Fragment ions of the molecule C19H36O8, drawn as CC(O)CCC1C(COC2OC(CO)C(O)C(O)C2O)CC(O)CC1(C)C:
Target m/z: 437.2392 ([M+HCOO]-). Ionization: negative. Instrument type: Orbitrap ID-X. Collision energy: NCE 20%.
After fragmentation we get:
[44.9978, 1.00]
[391.2316, 0.38]
[437.2372, 0.21]
[161.0452, 0.06]
